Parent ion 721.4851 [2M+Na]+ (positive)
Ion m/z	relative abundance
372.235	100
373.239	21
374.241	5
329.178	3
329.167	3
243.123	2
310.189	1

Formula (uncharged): C18H31N5O2. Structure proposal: COCC1(CNC(=O)NC2CCCN(c3cc(C)nn3C)C2)CCC1. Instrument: Bruker timsTOF Pro 2. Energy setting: 20/40/60 eV combined. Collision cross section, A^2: 262.4.
